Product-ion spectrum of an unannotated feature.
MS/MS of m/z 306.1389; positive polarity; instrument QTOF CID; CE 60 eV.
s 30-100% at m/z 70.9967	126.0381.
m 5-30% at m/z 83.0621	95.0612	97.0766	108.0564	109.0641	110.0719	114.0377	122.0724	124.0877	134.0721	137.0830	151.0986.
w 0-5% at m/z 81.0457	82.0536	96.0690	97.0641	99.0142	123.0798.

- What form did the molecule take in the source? [M+H]+
- What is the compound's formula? C14H19N5OS
- Contained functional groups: lactam, tertiary amine, piperazine, pyrazole, thiazole
- Give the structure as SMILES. CCc1nc(CN2CCN(c3cnn(C)c3)C(=O)C2)cs1
